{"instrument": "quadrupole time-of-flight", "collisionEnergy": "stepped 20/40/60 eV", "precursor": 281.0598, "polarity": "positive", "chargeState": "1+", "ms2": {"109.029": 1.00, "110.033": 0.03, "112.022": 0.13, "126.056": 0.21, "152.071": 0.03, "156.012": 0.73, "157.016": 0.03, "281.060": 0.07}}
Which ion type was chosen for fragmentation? [M+H]+
neutral_monoisotopic_mass: 280.0518
What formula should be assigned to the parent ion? C12H13N2O4S+
Annotate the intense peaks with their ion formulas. 156.012 C6H6NO2S+, 126.056 C6H8NO2+, 112.022 C5H6NS+, 109.029 C6H5O2+
Ion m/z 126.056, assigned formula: C6H8NO2+
Precursor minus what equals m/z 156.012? C6H7NO2
What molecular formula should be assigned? C12H12N2O4S
Degree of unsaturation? 8
Key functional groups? carboxylic acid; amide; furan; thiazole
SMILES: Cc1ccc(C(=O)NC(C)c2ncc(C(=O)O)s2)o1
What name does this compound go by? 2-{1-[(5-methylfuran-2-yl)formamido]ethyl}-1,3-thiazole-5-carboxylic acid
